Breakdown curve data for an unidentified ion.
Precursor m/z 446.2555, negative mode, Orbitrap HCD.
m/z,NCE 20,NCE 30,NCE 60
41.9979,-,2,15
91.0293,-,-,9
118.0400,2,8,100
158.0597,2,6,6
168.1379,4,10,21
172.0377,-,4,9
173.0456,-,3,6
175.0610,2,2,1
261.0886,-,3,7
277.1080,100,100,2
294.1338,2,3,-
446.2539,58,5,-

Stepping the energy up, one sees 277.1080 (C16H13N4O-) lose its lead to 118.0400 (C6H4N3-).
Question: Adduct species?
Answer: [M-H]-
Question: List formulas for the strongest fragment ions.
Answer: 277.1080 C16H13N4O-, 118.0400 C6H4N3-, 41.9979 CNO-
Question: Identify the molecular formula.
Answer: C26H33N5O2
Question: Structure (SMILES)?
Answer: CC(C)C1CCC(C(=O)NC(Cc2ccccc2)C(=O)NCc2nnc3ccccn23)CC1
